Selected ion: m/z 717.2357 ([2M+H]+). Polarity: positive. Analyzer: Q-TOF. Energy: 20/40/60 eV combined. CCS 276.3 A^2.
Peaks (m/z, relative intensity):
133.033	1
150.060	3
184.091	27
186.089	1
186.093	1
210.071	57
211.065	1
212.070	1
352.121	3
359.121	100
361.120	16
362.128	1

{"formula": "C14H22N4O3S2", "fragments": "210.071 C9H12N3OS+, 184.091 C8H14N3S+, 150.060 C5H12NO2S+", "smiles": "c1(C2CCCCC2)nnc(NC(=O)NC2CCS(=O)(=O)CC2)s1", "name": "3-(5-cyclohexyl-1,3,4-thiadiazol-2-yl)-1-(1,1-dioxo-1lambda6-thian-4-yl)urea"}
